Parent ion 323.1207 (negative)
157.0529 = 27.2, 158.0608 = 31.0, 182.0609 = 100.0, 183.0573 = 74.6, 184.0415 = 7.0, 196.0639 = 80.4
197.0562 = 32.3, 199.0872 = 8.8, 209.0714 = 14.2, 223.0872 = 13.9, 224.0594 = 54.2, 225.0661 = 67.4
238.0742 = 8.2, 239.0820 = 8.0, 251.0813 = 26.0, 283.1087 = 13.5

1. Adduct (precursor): [M-H]-
2. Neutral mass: 324.1285
3. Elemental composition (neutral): C16H18F2N2O3
4. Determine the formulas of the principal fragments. 225.0661 C13H9N2O2-, 224.0594 C13H8N2O2-, 196.0639 C12H8N2O-
5. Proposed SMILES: c1cc(C)c2ncc(C(=O)N(CCOC)CC(F)F)c(O)c2c1
6. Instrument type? Bruker timsTOF Pro 2
7. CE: 40 eV
8. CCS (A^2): 182.9
